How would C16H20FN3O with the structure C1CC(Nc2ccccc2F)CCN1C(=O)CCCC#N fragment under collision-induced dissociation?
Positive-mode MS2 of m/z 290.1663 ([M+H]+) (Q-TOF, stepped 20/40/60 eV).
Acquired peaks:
290.167 19 C16H21FN3O+
179.119 100 C10H15N2O+
125.072 14 C6H9N2O+
124.056 2 C7H7FN+
112.056 2 C6H7FN+
96.045 4 C5H6NO+
84.082 73 C5H10N+
CCS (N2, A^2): 163.1
